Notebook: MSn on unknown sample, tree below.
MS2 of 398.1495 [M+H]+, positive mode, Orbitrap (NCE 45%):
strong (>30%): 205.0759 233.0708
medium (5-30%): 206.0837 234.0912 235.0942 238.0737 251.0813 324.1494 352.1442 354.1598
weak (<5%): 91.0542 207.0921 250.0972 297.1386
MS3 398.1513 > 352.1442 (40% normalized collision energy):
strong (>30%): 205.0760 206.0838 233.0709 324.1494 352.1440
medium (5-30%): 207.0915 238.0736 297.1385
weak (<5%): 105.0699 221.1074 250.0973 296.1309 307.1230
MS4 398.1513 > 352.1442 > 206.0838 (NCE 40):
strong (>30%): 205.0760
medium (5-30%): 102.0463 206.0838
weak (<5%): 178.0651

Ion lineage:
C24H20N3O3+ -(CH2O2)-> C23H18N3O+ -(C9H8NO)-> C14H10N2+
Predicted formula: C24H19N3O3
What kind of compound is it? Carboxylic acids and derivatives / Amino acids, peptides, and analogues
Assigned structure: O=C(NC(Cc1ccccc1)C(=O)O)c1cc(-c2ccccn2)nc2ccccc12
